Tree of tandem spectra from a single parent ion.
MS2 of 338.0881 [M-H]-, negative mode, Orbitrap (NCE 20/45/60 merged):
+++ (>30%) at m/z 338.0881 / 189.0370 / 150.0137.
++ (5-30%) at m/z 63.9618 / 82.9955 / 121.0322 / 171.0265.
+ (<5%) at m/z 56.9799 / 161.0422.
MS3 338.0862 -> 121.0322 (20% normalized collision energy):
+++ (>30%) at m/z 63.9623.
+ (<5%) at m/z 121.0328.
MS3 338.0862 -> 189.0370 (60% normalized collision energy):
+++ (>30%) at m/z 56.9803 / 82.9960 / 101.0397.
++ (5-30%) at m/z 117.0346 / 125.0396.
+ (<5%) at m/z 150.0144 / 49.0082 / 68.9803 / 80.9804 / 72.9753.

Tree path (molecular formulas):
C16H20NO3S2- -(C12H11NOS)-> C4H9O2S-
C16H20NO3S2- -(C5H11NO2S)-> C11H9OS-
Formula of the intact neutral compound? C16H21NO3S2. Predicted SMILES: CC(C)CS(=O)(=O)NCc1ccc(C(O)c2ccccc2)s1. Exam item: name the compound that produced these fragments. N-({5-[hydroxy(phenyl)methyl]thiophen-2-yl}methyl)-2-methylpropane-1-sulfonamide.
